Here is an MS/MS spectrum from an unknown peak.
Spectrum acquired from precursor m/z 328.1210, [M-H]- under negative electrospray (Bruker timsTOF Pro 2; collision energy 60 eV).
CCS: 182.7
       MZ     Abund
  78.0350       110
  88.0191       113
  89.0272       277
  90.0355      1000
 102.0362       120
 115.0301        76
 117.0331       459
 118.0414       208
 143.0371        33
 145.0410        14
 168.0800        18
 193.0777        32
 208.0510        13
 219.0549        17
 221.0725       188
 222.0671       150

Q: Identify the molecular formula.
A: C19H15N5O
Q: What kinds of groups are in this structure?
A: amide, benzene ring, pyridine
Q: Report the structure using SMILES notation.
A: c1cnccc1C(NC(=O)c1cccc2nn[nH]c12)c1ccccc1
